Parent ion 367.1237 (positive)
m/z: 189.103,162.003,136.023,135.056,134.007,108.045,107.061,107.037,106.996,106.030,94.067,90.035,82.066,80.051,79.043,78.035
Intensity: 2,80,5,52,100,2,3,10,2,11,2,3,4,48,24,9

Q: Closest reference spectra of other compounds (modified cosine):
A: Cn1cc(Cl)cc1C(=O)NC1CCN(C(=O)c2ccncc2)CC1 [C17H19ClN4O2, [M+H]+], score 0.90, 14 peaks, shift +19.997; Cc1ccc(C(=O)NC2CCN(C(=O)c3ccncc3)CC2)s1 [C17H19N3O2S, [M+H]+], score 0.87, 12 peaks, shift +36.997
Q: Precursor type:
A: [M+H]+
Q: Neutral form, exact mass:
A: 366.1150
Q: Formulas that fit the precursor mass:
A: C11H14F4N8O2 (-3.2 ppm), C13H17F3N4O5 (+3.6 ppm), C19H18N4O2S (+3.8 ppm), C11H22N6O4S2 (+5.5 ppm), C15H22Cl2F2N4 (-6.9 ppm); 119 CHNOPSFCl formulas within 10 ppm
Q: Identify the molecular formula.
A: C19H18N4O2S
Q: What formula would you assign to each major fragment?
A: 162.003 C8H4NOS+, 136.023 C7H6NS+, 135.056 C7H7N2O+, 134.007 C7H4NS+, 106.030 C6H4NO+, 80.051 C5H6N+, 79.043 C5H5N+, 78.035 C5H4N+
Q: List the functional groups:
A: amide; benzene ring; pyridine; piperidine; thiazole
Q: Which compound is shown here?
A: N-[1-(pyridine-4-carbonyl)piperidin-4-yl]-1,3-benzothiazole-6-carboxamide
Q: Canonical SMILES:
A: O=C(NC1CCN(C(=O)c2ccncc2)CC1)c1ccc2ncsc2c1
Q: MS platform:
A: Bruker timsTOF Pro 2
Q: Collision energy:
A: 60 eV
Q: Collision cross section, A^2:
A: 199.7
